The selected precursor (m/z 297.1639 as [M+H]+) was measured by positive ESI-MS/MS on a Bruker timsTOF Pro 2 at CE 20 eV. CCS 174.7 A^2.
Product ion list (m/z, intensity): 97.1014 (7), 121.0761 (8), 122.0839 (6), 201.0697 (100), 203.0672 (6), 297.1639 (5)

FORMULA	C15H24N2O2S
GROUPS	aniline nitrogen, sulfonamide, benzene ring
SMILES	Cc1ccc(NC2CCCCCC2)cc1NS(C)(=O)=O
